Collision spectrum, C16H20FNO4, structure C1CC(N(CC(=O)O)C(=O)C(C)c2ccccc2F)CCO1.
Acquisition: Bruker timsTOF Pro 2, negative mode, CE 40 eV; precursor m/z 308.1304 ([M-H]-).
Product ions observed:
| m/z | rel. int. | ion |
|---|---|---|
| 95.0299 | 8 | C6H4F- |
| 120.0824 | 2 | C8H10N- |
| 144.0462 | 2 |  |
| 145.0538 | 3 | C9H7NO- |
| 158.0821 | 100 | C7H12NO3- |
| 160.0770 | 11 | C10H10NO- |
CCS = 186.4
